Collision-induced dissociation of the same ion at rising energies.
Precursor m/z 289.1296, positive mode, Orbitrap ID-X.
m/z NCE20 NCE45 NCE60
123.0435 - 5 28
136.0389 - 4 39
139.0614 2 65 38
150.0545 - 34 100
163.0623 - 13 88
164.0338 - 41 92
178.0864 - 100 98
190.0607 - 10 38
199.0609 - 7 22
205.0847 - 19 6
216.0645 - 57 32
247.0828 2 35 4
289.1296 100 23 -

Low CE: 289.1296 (C14H17N4O3+) most intense. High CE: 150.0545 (C8H8NO2+) most intense.
Q: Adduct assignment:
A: [M+H]+
Q: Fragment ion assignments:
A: 247.0828 C11H11N4O3+, 199.0609 C10H7N4O+, 178.0864 C10H12NO2+, 164.0338 C8H6NO3+, 150.0545 C8H8NO2+, 139.0614 C5H7N4O+, 136.0389 C7H6NO2+, 123.0435 C7H7O2+
Q: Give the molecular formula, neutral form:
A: C14H16N4O3
Q: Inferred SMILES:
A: COc1ccc2c(c1)N(C(=O)c1cnnn1C)CC(C)O2
